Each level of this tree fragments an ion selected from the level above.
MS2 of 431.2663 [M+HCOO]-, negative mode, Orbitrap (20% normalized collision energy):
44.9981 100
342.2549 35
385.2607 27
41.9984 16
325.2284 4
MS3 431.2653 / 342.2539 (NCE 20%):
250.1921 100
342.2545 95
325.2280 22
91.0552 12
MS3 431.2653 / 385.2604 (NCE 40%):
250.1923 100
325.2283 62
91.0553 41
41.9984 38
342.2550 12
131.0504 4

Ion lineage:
C23H35N4O4-, minus C2H3NO3 gives C21H32N3O-
C23H35N4O4-, minus CH2O2 gives C22H33N4O2-
{"formula": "C22H34N4O2", "smiles": "c1ccccc1CC(NC(N)=O)C(=O)NC1CCC(N2CCC(C)CC2)CC1"}
